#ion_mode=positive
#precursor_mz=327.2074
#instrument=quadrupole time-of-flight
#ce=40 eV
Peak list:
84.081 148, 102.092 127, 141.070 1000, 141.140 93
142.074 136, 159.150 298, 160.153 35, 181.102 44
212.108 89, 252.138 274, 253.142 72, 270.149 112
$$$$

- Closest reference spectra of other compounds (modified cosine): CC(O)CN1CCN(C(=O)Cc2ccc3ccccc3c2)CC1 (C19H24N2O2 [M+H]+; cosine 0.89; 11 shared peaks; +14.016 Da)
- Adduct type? [M+H]+
- Possible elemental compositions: C20H26N2O2 (+2.1 ppm), C13H23FN8O (+6.9 ppm), C16H32ClFO3 (-7.0 ppm), C15H24F2N6 (-9.0 ppm); 27 CHNOPSFCl formulas within 10 ppm
- Give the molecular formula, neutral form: C20H26N2O2
- What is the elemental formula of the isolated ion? C20H27N2O2+
- What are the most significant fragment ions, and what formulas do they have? 252.138 C17H18NO+, 159.150 C8H19N2O+, 141.070 C11H9+
- What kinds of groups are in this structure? amide, alcohol, tertiary amine, benzene ring, piperazine
- Canonical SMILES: CC(O)CN1CCN(C(=O)Cc2cccc3ccccc23)CC1C
